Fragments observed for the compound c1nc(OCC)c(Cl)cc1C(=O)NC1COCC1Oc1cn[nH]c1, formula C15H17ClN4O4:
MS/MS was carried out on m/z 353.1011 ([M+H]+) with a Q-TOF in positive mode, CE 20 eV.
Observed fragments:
155.9852 (14, C6H3ClNO2+), 170.0932 (4, C7H12N3O2+), 184.0168 (100, C8H7ClNO2+), 325.0707 (7, C13H14ClN4O4+), 353.1019 (44, C15H18ClN4O4+)
